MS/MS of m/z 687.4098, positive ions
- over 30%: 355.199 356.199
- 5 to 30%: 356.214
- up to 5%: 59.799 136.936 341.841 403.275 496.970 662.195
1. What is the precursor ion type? [2M+Na]+
2. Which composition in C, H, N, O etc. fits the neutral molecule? C19H28N2O3
3. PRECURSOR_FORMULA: C38H56N4NaO6+
4. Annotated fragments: 355.199 C19H28N2NaO3+
5. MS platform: Bruker timsTOF Pro 2
6. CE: 60 eV
7. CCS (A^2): 257.0
